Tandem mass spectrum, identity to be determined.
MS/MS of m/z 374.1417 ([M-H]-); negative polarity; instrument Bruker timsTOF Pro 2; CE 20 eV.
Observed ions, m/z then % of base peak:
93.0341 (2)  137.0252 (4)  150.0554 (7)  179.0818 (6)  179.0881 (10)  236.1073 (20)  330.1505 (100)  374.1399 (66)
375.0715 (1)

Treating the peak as [M-H]- leaves a neutral of 374.1417 + 1.0073 = 375.1490 Da.
Elemental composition C20H22FNO5 (+2.1 ppm, RDBE 10), picked from 88 formulas within 10 ppm.
Peak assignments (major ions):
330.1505 C19H21FNO3-, loss of carbon dioxide (CO2)
179.0881 C11H12FO-, loss of C9H9NO4
150.0554 C8H8NO2-, loss of C12H13FO3
Pieces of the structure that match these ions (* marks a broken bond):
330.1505 *c1cc(CN(C)C(=O)C2(c3ccc(F)cc3)CCOCC2)oc1C
179.0881 *C1(c2ccc(F)cc2)CCOCC1
Result: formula C20H22FNO5, SMILES Cc1oc(CN(C)C(=O)C2(c3ccc(F)cc3)CCOCC2)cc1C(=O)O
